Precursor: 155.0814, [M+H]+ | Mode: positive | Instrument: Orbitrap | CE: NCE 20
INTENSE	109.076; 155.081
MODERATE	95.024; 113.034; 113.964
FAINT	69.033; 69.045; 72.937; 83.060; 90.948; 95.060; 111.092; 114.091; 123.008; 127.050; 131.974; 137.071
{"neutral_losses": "CH2O2 (formic acid (or H2O + CO)) to 109.076", "formula": "C7H10N2O2", "smiles": "Cc1n[nH]c(C)c1CC(=O)O"}
